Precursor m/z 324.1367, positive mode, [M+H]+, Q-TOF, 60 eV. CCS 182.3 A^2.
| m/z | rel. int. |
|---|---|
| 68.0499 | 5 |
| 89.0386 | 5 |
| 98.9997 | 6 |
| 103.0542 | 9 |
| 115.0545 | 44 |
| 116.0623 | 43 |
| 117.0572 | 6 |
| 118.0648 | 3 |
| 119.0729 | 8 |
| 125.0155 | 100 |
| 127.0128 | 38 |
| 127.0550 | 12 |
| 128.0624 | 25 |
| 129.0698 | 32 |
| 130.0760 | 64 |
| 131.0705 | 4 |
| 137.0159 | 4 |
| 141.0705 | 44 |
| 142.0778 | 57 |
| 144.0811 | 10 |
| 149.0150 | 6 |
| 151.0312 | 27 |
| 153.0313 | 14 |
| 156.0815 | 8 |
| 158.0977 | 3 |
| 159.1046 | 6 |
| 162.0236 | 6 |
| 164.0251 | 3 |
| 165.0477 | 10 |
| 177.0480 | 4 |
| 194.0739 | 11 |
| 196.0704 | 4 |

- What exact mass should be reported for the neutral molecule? 323.1288
- Proposed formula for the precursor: C17H23ClNO3+
- Dominant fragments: 142.0778 C11H10+, 130.0760 C10H10+, 125.0155 C7H6Cl+
- Assignment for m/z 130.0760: C10H10+
- What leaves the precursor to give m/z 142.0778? C6H13ClNO3
- Which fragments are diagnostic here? 125.0155 = chlorobenzyl
- What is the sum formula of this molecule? C17H22ClNO3
- Determine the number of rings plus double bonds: 7
- Please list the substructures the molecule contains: amide; alcohol; benzene ring; pyrrolidine; aryl chloride
- Deduced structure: O=C(COCC1CC1)N1CC(CO)C(c2ccc(Cl)cc2)C1
